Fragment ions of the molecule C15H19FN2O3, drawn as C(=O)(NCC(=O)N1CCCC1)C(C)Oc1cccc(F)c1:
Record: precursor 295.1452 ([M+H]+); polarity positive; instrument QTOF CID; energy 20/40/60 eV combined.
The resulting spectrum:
72.0807  100
75.0228  9
91.0546  13
95.0295  41
101.0386  4
109.0454  27
111.0608  19
119.0495  6
129.1028  12
139.0558  76
155.1184  14
168.0815  4
183.1133  4
196.0773  19
224.0719  13
295.1450  12
Ion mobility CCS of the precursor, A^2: 171.9
